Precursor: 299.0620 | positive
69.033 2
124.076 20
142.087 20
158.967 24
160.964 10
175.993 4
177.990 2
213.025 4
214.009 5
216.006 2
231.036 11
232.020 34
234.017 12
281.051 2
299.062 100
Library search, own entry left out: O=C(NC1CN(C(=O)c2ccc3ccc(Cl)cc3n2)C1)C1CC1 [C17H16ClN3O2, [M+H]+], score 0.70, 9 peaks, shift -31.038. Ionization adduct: [M+H]+. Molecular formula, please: C13H15ClN2O2S. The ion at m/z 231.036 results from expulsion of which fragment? C4H4O. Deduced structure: Cc1csc(C(=O)N2CC(NC(=O)C3CC3)C2)c1Cl. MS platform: Bruker timsTOF Pro 2. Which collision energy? 20 eV. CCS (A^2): 166.3.
